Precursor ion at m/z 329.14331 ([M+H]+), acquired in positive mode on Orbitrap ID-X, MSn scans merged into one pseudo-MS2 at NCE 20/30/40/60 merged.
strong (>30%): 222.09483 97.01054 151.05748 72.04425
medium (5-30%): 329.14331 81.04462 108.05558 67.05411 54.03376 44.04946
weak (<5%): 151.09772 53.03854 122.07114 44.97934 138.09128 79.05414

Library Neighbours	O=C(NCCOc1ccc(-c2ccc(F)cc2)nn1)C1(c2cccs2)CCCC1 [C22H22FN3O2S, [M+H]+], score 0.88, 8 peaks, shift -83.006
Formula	C17H20N4OS
Fragments	222.09483 C12H16NOS+; 151.05748 C9H11S+; 108.05558 C5H6N3+; 97.01054 C5H5S+; 72.04425 C3H6NO+; 67.05411 C5H7+; 54.03376 C3H4N+; 44.04946 C2H6N+
Smiles	C1(C(=O)NCCn2ccn3nccc23)(c2cccs2)CCCC1
